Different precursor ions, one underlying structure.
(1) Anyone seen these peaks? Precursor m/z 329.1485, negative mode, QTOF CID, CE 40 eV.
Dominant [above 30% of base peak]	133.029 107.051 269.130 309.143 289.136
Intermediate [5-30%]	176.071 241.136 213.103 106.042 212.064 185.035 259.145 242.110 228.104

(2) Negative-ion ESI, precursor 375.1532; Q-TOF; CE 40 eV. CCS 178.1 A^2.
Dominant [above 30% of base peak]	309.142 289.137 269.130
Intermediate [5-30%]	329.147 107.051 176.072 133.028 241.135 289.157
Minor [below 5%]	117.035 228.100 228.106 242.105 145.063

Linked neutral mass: 330.1558 from 329.1485 as [M-H]-; 330.1550 from 375.1532 as [M+HCOO]-
1. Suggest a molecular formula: C16H21F3N2O2
2. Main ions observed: from the [M+HCOO]- precursor, 329.147 C16H20F3N2O2-; 309.142 C16H19F2N2O2-; 176.072 C10H10NO2-; 133.028 C6H4F3-; 117.035 C8H5O-
3. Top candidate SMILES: FC(F)(F)CN1CCN(C(=O)Cc2cccc(O)c2)CC(C)C1
